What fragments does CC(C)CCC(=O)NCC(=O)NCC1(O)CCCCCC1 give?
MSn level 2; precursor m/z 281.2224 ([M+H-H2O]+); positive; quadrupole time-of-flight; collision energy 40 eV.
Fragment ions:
strong (>30%): 67.0543 81.0700 99.0806 109.1013 126.1279
medium (5-30%): 71.0852 75.0556 79.0540 128.1070
weak (<5%): 65.0386 77.0391 83.0859 107.0849 138.1282 156.1030
Collision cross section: 175.6
